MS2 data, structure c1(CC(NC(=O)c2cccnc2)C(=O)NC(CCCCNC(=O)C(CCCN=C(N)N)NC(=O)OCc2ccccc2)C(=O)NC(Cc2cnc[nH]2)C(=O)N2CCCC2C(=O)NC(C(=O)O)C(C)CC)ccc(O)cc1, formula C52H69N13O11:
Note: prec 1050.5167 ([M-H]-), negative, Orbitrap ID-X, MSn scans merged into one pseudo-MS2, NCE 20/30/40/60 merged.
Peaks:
m [5-30%]: 119.050 [C8H7O-] 121.041 [C6H5N2O-] 130.087 [C6H12NO2-] 162.056 178.062. s [>30%]: 156.078 183.150 [C10H19N2O-] 227.140 [C11H19N2O3-] 284.103 [C15H14N3O3-] 364.197 429.199 942.457 [C45H60N13O10-].
